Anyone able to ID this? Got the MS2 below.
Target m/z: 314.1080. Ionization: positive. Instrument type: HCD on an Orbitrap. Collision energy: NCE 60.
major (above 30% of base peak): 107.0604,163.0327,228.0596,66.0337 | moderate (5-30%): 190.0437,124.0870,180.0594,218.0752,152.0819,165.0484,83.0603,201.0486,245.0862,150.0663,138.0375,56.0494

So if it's [M+H]+, the molecule itself is 314.1080 - 1.0073 = 313.1007 Da.
How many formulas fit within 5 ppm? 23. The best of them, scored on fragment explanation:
C10H18F2N3O4P +1.4 ppm, 94%
C9H14F3N5O4 +3.0 ppm, 90%
C15H15N5OS +3.2 ppm, 100%
C14H17ClFN3O2 +4.4 ppm, 97%
Tied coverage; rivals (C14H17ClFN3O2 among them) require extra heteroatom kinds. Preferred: C15H15N5OS, +3.2 ppm, RDBE 11.
So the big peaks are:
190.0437 C9H8N3S+, loss of C6H8N2O
180.0594 C8H10N3S+, loss of C7H6N2O
165.0484 C8H9N2S+, loss of C7H7N3O
163.0327 C8H7N2S+, loss of C7H9N3O
152.0819 C7H10N3O+, loss of C8H6N2S
150.0663 C7H8N3O+, loss of C8H8N2S
124.0870 C6H10N3+, loss of C9H6N2OS
107.0604 C6H7N2+, loss of C9H9N3OS
83.0603 C4H7N2+, loss of C11H9N3OS
Rough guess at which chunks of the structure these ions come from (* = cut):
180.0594 *N(*)c1ncnc2sc(C)c(C)c12
165.0484 *c1ncnc2sc(C)c(C)c12
163.0327 *c1ncnc2sc(C)c(C)c12
152.0819 *N1Cc2nc(C)[nH]c(=O)c2C1
Compound: Cc1nc2c(c(=O)[nH]1)CN(c1ncnc3sc(C)c(C)c13)C2; Formula: C15H15N5OS
